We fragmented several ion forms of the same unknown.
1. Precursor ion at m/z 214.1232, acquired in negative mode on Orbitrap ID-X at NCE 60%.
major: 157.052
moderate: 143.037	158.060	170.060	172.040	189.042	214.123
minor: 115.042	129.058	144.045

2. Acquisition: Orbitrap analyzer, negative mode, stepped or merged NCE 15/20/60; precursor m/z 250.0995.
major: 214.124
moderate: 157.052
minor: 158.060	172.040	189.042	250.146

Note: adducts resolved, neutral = 215.1305 from 214.1232 as [M-H]-, 215.1301 from 250.0995 as [M+Cl]-.
{"formula": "C14H17NO", "fragments": "from the [M-H]- precursor, 170.060 C11H8NO-; 158.060 C10H8NO-; 157.052 C10H7NO-; 144.045 C9H6NO-; 143.037 C9H5NO-", "class": "Organoheterocyclic compounds / Quinolines and derivatives", "smiles": "CCCCCc1cc(=O)c2ccccc2[nH]1", "name": "2-Pentyl-1H-quinolin-4-one"}
